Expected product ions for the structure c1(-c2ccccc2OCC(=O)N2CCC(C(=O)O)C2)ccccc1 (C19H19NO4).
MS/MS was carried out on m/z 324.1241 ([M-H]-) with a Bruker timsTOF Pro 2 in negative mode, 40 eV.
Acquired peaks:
114.0551   6% <C5H8NO2->, 168.0815   8%, 169.0657   100% <C12H9O->
Collision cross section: 192.3
